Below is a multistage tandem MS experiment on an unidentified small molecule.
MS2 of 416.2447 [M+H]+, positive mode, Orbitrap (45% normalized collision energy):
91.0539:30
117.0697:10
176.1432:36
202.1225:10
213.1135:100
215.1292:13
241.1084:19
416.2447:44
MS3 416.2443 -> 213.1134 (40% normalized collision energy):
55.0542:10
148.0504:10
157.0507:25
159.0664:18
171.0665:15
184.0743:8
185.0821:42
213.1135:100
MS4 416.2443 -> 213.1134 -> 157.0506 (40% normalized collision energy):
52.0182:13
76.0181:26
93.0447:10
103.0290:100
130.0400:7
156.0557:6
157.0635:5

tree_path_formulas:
C25H30N5O+ -(C13H17NO)-> C12H13N4+ -(C4H8)-> C8H5N4+
Composition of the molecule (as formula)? C25H29N5O
Proper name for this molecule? 3-(4-BENZYLPIPERIDINE-1-CARBONYL)-1-{PYRIDO[2,3-B]PYRAZIN-7-YL}PIPERIDINE
Compound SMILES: O=C(C1CCCN(c2cnc3nccnc3c2)C1)N1CCC(Cc2ccccc2)CC1
